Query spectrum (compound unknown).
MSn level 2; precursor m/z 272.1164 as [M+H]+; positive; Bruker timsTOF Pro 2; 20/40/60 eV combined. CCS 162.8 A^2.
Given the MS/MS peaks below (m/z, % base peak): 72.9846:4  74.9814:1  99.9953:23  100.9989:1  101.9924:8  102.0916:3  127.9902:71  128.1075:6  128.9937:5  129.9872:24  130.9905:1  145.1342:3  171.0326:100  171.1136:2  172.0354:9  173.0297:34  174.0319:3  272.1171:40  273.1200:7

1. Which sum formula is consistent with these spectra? C12H18ClN3O2
2. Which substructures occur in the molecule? amide; tertiary amine; morpholine; aryl chloride
3. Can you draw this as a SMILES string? CC1COCCN1CCNC(=O)c1cc(Cl)c[nH]1
